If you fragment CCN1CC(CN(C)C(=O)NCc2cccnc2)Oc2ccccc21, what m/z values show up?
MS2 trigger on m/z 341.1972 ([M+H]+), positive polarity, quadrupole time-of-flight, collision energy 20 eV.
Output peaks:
+++ above 30% of base peak: 207.1496 [C12H19N2O+]; 341.1978 [C19H25N4O2+] | ++ 5-30%: 174.0922 [C11H12NO+]; 176.1078 [C11H14NO+]; 233.1290 [C13H17N2O2+] | + below 5%: 135.0559 [C7H7N2O+]
CCS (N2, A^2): 173.8
